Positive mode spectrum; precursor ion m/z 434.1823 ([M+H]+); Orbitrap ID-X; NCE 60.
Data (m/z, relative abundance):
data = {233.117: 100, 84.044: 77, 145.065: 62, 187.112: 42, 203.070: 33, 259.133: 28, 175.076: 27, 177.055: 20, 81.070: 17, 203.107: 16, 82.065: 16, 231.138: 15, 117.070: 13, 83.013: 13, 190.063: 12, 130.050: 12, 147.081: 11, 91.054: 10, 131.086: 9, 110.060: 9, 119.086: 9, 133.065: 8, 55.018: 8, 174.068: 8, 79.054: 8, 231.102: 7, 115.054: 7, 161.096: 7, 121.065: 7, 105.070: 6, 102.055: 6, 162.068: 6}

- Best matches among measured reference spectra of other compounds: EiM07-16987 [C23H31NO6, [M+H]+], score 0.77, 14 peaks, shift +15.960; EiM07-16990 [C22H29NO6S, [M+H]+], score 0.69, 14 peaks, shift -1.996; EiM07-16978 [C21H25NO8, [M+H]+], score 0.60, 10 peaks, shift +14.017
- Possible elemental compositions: C17H37Cl2N3OS2 (-1.1 ppm), C15H27N7O6S (+1.5 ppm), C22H27NO8 (+3.1 ppm); 74 CHNOPSFCl formulas within 5 ppm
- Formula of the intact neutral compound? C22H27NO8
- Fragment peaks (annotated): 259.133 C16H19O3+; 233.117 C14H17O3+; 203.070 C12H11O3+; 187.112 C13H15O+; 177.055 C10H9O3+; 175.076 C11H11O2+; 145.065 C10H9O+; 84.044 C4H6NO+
- Propose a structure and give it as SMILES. Cc1c(OC(C)C(=O)NC(CCC(=O)O)C(=O)O)ccc2c(CCCC)cc(=O)oc12
- What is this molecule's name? EiM07-16994
